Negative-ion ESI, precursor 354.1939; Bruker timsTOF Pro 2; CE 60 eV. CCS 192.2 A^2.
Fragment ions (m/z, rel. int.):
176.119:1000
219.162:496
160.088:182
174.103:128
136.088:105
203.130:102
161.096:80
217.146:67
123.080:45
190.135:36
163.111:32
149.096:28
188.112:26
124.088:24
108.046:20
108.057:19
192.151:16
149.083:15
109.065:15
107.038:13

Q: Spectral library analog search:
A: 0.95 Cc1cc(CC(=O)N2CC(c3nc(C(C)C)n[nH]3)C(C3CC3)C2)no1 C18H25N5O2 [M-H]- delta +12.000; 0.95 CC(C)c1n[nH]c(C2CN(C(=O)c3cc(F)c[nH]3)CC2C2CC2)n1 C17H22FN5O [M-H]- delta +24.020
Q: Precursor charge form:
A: [M-H]-
Q: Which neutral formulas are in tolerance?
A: C11H27ClFN9O (+0.2 ppm), C19H25N5O2 (+1.0 ppm), C18H29NO6 (+4.8 ppm), C16H35ClNO3P (-8.8 ppm); 33 CHNOPSFCl formulas within 10 ppm
Q: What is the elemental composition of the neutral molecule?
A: C19H25N5O2
Q: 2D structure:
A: Cc1cncc(C(=O)N2CC(c3nc(C(C)C)n[nH]3)C(C3CC3)C2)c1O
